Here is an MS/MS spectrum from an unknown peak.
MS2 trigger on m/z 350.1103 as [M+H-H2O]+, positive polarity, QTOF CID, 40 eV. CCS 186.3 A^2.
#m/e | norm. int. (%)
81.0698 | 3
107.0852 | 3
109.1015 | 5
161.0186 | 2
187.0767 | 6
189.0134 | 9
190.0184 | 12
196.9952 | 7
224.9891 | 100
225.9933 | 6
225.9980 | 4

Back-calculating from [M+H-H2O]+, 350.1103 + 17.0033 yields a neutral mass of 367.1136 Da.
Accurate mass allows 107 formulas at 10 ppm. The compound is C17H22ClN3O2S (+4.0 ppm, 8 rings plus double bonds).
What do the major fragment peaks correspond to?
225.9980 C9H7ClN2OS+, loss of C8H14N
224.9891 C9H6ClN2OS+, loss of C8H15N
196.9952 C8H6ClN2S+, loss of C9H15NO
109.1015 C8H13+, loss of C9H8ClN3OS
107.0852 C8H11+, loss of C9H10ClN3OS
Assign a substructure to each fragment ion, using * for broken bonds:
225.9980 *C(=O)c1cn(C)nc1-c1ccc(Cl)s1
224.9891 *C(=O)c1cn(C)nc1-c1ccc(Cl)s1
196.9952 *c1cn(C)nc1-c1ccc(Cl)s1
109.1015 *CC1(*)CCCCCC1
The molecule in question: 3-(5-chlorothiophen-2-yl)-N-[(1-hydroxycycloheptyl)methyl]-1-methyl-1H-pyrazole-4-carboxamide (C17H22ClN3O2S), SMILES c1cc(Cl)sc1-c1nn(C)cc1C(=O)NCC1(O)CCCCCC1.
